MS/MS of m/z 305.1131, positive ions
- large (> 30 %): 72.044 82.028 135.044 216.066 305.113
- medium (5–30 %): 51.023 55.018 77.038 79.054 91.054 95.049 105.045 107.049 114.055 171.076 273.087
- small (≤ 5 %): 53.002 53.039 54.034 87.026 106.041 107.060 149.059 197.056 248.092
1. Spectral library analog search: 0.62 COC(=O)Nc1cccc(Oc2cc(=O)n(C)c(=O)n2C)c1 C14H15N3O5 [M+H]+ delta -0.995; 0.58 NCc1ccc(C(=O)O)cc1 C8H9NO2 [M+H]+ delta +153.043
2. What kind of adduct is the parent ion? [M+H]+
3. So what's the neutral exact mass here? 304.1059
4. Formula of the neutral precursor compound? C15H16N2O5
5. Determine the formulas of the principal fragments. 273.087 C14H13N2O4+, 216.066 C12H10NO3+, 135.044 C8H7O2+, 79.054 C6H7+, 77.038 C6H5+
6. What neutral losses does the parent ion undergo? CH4O (methanol) to 273.087
7. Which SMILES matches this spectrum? COC(=O)c1cc(C)ccc1Oc1cc(=O)n(C)c(=O)n1C
8. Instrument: Orbitrap ID-X, MSn scans merged into one pseudo-MS2
9. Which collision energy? stepped or merged NCE 20/30/40/60
